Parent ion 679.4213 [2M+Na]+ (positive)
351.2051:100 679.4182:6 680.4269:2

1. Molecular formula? C20H28N2O2
2. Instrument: Bruker timsTOF Pro 2
3. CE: 20 eV
4. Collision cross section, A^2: 263.9
